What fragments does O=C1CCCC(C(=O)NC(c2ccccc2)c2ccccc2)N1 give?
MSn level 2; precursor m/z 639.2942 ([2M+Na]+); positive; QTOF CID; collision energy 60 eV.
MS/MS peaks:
91.0542 2 C7H7+
129.1044 3
167.0851 16 C13H11+
173.0701 3 C10H9N2O+
196.0738 3 C11H11NNaO+
331.1423 100 C19H20N2NaO2+
